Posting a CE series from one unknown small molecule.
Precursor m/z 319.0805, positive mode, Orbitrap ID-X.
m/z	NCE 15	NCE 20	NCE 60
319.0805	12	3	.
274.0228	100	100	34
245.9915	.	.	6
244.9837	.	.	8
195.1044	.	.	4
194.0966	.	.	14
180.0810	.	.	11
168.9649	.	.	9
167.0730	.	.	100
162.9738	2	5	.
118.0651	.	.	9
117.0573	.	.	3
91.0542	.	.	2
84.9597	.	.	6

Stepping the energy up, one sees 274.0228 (C14H13BrN+) lose its lead to 167.0730 (C12H9N+).
ADDUCT	[M+H]+
FRAGMENTS	274.0228 C14H13BrN+; 194.0966 C14H12N+; 180.0810 C13H10N+; 167.0730 C12H9N+
FORMULA	C16H19BrN2
CLASS	Pyridines and derivatives / Pheniramines
SMILES	CN(C)CCC(c1ccc(Br)cc1)c1ccccn1
NAME	Brompheniramine
